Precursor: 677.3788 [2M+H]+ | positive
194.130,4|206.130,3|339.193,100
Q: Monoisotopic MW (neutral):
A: 338.1855
Q: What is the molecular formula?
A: C18H22N6O
Q: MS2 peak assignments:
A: 339.193 C18H23N6O+; 206.130 C11H16N3O+; 194.130 C10H16N3O+
Q: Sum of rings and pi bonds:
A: 11
Q: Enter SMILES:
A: Cc1ccnc(NCC2CCC(=O)N(C)C2c2cnn(C)c2)c1C#N
Q: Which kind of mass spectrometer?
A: Bruker timsTOF Pro 2
Q: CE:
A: 20 eV
Q: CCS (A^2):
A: 260.2
